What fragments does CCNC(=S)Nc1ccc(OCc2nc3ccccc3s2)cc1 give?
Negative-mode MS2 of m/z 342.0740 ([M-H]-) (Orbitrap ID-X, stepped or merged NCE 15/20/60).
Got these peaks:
- > 30 %: 107.037 [C6H5NO-],193.043 [C9H9N2OS-],194.051 [C9H10N2OS-]
